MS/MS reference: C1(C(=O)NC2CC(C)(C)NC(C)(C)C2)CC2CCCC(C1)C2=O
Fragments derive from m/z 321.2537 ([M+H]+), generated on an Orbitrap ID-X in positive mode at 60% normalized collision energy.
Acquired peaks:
peak	m/z	I	label
1	57.0696	5	C4H9+
2	58.0648	60	C3H8N+
3	67.0539	8	C5H7+
4	81.0694	24	C6H9+
5	84.0803	100	C5H10N+
6	91.0539	3	C7H7+
7	95.0851	4	C7H11+
8	109.1008	8	C8H13+
9	123.1164	29	C9H15+
10	159.0919	3
